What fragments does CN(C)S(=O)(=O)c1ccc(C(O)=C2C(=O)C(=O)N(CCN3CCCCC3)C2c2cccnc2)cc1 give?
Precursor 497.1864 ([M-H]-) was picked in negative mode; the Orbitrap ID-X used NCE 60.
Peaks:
{63.9617 [151] 64.9695 [309] 108.0116 [459] 195.0678 [99] 207.0677 [999] 223.0626 [310] 235.0626 [209] 238.0493 [121] 242.0267 [139] 243.0344 [158] 244.0423 [101] 287.0847 [106] [C15H15N2O2S-]}
